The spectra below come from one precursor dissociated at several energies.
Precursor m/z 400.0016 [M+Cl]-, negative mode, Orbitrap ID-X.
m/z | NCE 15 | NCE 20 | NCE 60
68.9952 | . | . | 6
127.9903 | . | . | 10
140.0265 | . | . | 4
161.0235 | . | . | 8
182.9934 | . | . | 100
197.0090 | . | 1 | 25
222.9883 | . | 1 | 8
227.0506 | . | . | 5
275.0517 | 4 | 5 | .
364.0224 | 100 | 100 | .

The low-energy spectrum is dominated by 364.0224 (C14H11Cl2F3N3O-), the high-energy spectrum by 182.9934 (C5H3ClF3N2-).
Peak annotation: 364.0224 C14H11Cl2F3N3O-, 197.0090 C6H5ClF3N2-, 182.9934 C5H3ClF3N2-
Which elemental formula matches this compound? C14H12Cl2F3N3O
SMILES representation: Cc1cccc(NC(=O)Cn2nc(C(F)(F)F)c(Cl)c2C)c1Cl
